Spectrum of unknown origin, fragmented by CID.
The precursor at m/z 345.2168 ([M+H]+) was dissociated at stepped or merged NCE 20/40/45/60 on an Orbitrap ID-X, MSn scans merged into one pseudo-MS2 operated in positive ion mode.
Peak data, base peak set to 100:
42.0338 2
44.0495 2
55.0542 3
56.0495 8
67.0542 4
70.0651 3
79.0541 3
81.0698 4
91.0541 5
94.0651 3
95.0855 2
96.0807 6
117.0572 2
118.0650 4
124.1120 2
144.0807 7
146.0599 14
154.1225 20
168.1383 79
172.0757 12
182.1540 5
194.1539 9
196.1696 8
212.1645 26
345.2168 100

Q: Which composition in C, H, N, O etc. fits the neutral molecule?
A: C20H28N2O3
Q: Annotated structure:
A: OC(COc1ccc2cc[nH]c2c1)CN1CCC2(CCOCC2)CC1
